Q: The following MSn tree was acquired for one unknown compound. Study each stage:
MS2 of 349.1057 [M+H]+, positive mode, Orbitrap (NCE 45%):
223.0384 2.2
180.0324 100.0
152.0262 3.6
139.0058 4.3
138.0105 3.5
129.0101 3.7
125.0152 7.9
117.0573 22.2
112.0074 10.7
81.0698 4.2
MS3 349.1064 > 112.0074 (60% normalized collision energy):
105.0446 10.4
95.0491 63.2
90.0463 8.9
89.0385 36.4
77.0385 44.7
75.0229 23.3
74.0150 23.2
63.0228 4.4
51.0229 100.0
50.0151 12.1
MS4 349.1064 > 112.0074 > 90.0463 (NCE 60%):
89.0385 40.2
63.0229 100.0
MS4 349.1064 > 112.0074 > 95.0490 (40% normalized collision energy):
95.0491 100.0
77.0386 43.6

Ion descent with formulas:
C16H18ClN4O3+ -(C10H13N4O3)-> C6H5Cl+
FORMULA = C16H17ClN4O3
SMILES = O=C(NC1CCC(C(=O)O)CC1)c1cnnn1-c1ccccc1Cl
